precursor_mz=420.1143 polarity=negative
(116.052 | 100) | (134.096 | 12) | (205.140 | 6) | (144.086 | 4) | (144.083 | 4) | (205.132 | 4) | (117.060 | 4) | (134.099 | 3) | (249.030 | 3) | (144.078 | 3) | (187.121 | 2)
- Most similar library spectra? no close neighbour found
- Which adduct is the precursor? [M+Cl]-
- Deduce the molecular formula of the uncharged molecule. C20H23N3O3S
- Connectivity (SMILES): Cc1cc(C)c(NC(=O)CN(C)S(=O)(=O)Cc2ccc(C#N)cc2)c(C)c1
- Instrument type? Bruker timsTOF Pro 2
- CE: 60 eV
- Collision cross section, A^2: 199.4
